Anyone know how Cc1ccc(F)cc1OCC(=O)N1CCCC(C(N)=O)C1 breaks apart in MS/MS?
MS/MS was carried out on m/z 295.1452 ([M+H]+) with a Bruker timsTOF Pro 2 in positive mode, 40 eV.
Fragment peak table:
67.054 119 C5H7+
68.050 47 C4H6N+
82.065 83 C5H8N+
83.073 147 C5H9N+
84.081 386 C5H10N+
94.065 995 C6H8N+
96.081 150 C6H10N+
97.089 150 C6H11N+
109.045 650 C7H6F+
110.061 57 C6H8NO+
111.061 46 C7H8F+
112.076 94 C6H10NO+
124.076 208
125.083 137 C7H11NO+
126.092 303 C7H12NO+
127.089 113 C6H11N2O+
139.056 854 C8H8FO+
141.103 51 C7H13N2O+
152.071 999
222.130 61 C13H17FNO+
CCS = 167.3
